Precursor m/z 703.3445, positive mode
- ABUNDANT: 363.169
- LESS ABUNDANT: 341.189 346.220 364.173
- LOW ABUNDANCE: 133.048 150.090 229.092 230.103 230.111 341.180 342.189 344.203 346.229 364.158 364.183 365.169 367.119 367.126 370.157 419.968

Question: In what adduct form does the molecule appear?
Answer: [2M+Na]+
Question: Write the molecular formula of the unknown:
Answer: C20H24N2O3
Question: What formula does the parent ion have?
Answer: C40H48N4NaO6+
Question: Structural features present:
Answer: amide; benzene ring; pyrrolidine
Question: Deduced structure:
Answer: C1CC(c2cc(C)no2)N(C(=O)C(C)Oc2ccc3c(c2)CCC3)C1
Question: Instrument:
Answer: Bruker timsTOF Pro 2
Question: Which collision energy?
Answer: stepped 20/40/60 eV
Question: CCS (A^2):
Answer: 263.0
